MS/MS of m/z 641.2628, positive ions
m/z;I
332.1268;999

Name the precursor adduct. [2M+Na]+. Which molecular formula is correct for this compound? C19H19NO3. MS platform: Bruker timsTOF Pro 2. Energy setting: 20 eV. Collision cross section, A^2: 246.9.
